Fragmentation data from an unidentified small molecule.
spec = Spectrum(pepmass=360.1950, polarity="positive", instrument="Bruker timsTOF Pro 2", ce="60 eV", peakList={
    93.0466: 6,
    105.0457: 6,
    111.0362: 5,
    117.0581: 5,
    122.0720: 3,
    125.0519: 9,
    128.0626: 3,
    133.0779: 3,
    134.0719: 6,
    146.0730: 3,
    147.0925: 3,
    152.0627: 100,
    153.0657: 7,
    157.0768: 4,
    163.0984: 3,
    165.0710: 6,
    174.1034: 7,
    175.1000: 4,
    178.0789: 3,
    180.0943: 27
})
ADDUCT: [M+H]+
FORMULA: C17H22FN7O
SMILES: CNC(=O)c1nc(C)c(C)c(N2CCC(Nc3ncnc(C)c3F)C2)n1
